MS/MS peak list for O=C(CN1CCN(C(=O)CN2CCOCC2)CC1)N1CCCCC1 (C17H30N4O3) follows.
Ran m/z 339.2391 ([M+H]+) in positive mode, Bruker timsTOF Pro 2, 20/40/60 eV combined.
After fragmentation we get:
intense (above 30% of base peak): m/z 100.0762 [C5H10NO+]	339.2398 [C17H31N4O3+]
moderate (5-30%): m/z 224.1759 [C12H22N3O+]	98.0605 [C5H8NO+]
faint (below 5%): m/z 70.0656 [C4H8N+]	226.1551 [C11H20N3O2+]
Ion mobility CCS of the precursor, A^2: 180.4
